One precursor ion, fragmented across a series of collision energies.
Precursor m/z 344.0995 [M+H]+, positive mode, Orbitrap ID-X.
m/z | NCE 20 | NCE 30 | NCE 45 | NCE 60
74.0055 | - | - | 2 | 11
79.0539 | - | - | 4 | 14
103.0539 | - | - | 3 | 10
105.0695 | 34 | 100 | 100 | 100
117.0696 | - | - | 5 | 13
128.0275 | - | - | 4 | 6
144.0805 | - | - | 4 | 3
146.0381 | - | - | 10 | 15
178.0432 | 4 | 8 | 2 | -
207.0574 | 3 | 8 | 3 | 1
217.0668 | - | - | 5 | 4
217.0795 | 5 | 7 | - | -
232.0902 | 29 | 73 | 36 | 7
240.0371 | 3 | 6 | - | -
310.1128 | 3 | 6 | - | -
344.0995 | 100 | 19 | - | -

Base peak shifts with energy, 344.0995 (C16H18N5S2+) first, then 105.0695 (C8H9+) at the top of the ramp.
Q: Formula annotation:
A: C16H17N5S2
Q: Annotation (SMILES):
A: c1(SC)nnc(CSc2ncccn2)n1CCc1ccccc1
